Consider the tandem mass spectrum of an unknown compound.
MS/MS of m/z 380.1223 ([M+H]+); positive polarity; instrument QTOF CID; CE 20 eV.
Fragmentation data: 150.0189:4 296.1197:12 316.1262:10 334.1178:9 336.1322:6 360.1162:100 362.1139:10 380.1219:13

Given [M+H]+, one obtains M = 380.1223 - 1.0073 = 379.1150 Da.
formula_candidates=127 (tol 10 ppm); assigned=C18H16F3N3O3; error=+1.7 ppm; rdbe=11
Which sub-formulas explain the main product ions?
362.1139 C18H15F3N3O2+, loss of water (H2O)
360.1162 C18H16F2N3O3+, loss of hydrogen fluoride (FH)
336.1322 C17H17F3N3O+, loss of carbon dioxide (CO2)
334.1178 C17H15F3N3O+, loss of formic acid (or H2O + CO) (CH2O2)
296.1197 C17H15FN3O+, loss of CH2F2O2
Portions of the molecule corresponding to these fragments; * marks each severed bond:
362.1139 *C(=O)c1ccc(C(=O)N2CCN(c3ccc(C(F)(F)F)cc3)CC2)cn1
336.1322 *c1ccc(C(=O)N2CCN(c3ccc(C(F)(F)F)cc3)CC2)cn1
334.1178 *c1ccc(C(=O)N2CCN(c3ccc(C(F)(F)F)cc3)CC2)cn1
Correct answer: O=C(O)c1ccc(C(=O)N2CCN(c3ccc(C(F)(F)F)cc3)CC2)cn1 with formula C18H16F3N3O3
